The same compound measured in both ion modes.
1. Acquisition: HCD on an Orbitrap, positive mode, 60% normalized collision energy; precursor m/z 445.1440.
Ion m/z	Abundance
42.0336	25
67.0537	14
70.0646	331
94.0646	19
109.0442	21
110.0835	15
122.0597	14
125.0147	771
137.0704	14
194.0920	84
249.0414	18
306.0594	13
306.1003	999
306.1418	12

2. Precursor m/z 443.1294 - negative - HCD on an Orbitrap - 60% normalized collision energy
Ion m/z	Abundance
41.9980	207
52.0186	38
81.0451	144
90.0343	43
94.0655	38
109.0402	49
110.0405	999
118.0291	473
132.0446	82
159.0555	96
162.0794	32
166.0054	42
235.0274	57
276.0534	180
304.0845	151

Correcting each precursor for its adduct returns 444.1367 from 445.1440 as [M+H]+, 444.1367 from 443.1294 as [M-H]-.
Formula	C22H22ClFN4O3
Fragments	from the [M+H]+ precursor, 306.1003 C15H17ClN3O2+, 194.0920 C9H12N3O2+, 70.0646 C4H8N+
Smiles	O=C(CN1CCC2(CC1)NC(=O)N(Cc1ccc(Cl)cc1)C2=O)Nc1ccccc1F
